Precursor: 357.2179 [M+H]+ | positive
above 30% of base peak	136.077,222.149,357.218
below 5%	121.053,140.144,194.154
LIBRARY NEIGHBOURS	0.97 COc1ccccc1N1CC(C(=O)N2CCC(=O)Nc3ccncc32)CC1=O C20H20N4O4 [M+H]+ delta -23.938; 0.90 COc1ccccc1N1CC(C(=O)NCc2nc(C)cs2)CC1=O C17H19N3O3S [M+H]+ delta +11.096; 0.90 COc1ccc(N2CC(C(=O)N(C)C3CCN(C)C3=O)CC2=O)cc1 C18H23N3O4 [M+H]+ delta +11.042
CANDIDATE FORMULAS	C14H28N8OS (-0.2 ppm), C18H29FN2O4 (-1.4 ppm), C21H28N2O3 (+1.8 ppm), C17H32F3O2P (+4.0 ppm), C13H33ClN6OS (-5.3 ppm); 42 CHNOPSFCl formulas within 10 ppm
FORMULA	C21H28N2O3
FRAGMENTS	222.149 C13H20NO2+, 140.144 C9H18N+, 136.077 C8H10NO+
GROUPS	amide; lactam; methoxy; benzene ring; piperidine
SMILES	COc1ccccc1N1CC(C(=O)N2CCCC3CCCCC32)CC1=O
INSTRUMENT	Bruker timsTOF Pro 2
COLLISION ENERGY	20 eV
CCS	188.1
